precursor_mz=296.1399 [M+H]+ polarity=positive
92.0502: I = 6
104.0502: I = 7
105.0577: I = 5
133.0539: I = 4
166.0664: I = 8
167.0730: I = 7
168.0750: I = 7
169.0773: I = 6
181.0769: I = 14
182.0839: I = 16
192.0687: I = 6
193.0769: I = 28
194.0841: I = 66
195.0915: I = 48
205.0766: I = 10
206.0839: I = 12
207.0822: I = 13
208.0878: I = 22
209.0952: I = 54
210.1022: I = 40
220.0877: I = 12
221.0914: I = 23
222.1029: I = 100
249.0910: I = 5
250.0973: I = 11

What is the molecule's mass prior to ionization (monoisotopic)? 295.1321
Formula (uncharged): C17H17N3O2
Assign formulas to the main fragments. 222.1029 C14H12N3+; 210.1022 C13H12N3+; 195.0915 C13H11N2+; 194.0841 C13H10N2+; 193.0769 C13H9N2+
How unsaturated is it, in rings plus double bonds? 11
Structure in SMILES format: CCOCC(=O)Nc1ccc(-n2ncc3ccccc32)cc1
Which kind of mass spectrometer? Bruker timsTOF Pro 2
Energy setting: 40 eV
Collision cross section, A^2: 178.0
